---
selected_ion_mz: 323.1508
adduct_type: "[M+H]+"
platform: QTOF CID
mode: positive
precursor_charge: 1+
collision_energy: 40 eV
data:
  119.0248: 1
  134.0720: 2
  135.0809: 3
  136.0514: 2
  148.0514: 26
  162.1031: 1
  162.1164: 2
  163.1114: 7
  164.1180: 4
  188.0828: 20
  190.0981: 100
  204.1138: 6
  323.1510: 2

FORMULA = C18H18N4O2
GROUPS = amide; aniline nitrogen; benzene ring; pyridine; pyrrolidine
SMILES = c1cc(NC(=O)Cc2noc3ccccc23)cnc1N1CCCC1
NAME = 2-(1,2-benzoxazol-3-yl)-N-[6-(pyrrolidin-1-yl)pyridin-3-yl]acetamide
